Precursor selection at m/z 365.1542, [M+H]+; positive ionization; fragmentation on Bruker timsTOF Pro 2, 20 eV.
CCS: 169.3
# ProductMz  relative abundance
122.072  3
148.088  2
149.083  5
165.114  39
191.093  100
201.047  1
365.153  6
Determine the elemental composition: C16H18F2N6O2. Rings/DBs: 10. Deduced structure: O=C(Nc1cccnc1OCC(F)F)N1CCN(c2ncccn2)CC1.
